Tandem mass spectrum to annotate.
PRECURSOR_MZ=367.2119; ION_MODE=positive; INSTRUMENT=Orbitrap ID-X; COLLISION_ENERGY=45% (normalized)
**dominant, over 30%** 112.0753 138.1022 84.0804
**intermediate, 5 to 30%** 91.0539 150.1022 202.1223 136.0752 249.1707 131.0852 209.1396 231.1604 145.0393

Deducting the [M+H]+ adduct from the precursor gives 367.2119 - 1.0073 = 366.2046 Da.
Against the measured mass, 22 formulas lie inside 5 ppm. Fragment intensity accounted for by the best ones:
C14H23FN10O +1.6 ppm, 100%
C21H26N4O2 -2.6 ppm, 100%
C12H28FN8O2P -2.9 ppm, 96%
Fragment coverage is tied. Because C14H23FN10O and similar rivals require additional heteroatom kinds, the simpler C21H26N4O2 is chosen (-2.6 ppm; RDBE 11).
Identify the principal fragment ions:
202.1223 C13H16NO+, loss of C8H11N3O
150.1022 C8H12N3+, loss of C13H15NO2
138.1022 C7H12N3+, loss of C14H15NO2
136.0752 C8H10NO+, loss of C13H17N3O
112.0753 C6H10NO+, loss of C15H17N3O
91.0539 C7H7+, loss of C14H20N4O2; benzyl/tropylium
84.0804 C5H10N+, loss of C16H17N3O2; tetrahydropyridinium (piperidine type)
Conclusion: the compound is Cn1nc2c(c1NC(=O)C1CCCN(C(=O)Cc3ccccc3)C1)CCC2, formula C21H26N4O2.
